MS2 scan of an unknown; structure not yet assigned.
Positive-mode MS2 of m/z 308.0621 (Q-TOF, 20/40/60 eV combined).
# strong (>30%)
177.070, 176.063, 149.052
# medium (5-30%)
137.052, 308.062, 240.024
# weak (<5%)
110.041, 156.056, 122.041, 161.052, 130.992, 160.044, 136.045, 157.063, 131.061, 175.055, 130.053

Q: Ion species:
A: [M+H]+
Q: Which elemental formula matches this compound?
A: C12H10FN5O2S
Q: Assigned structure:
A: c1n[nH]cc1S(=O)(=O)Nc1cc(F)ccc1-n1cccn1
